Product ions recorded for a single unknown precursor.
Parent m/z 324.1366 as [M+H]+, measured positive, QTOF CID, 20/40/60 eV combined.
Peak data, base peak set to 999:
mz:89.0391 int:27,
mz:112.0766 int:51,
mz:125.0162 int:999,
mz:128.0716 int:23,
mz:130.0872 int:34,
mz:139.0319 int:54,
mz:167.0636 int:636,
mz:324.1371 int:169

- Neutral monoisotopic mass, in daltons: 323.1288
- Annotated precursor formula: C17H23ClNO3+
- If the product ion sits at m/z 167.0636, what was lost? C7H11NO3
- Is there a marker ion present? 125.0162 = chlorobenzyl
- What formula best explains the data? C17H22ClNO3
- SMILES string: CC(C)(Cc1cccc(Cl)c1)C(=O)N1CCC(C(=O)O)CC1
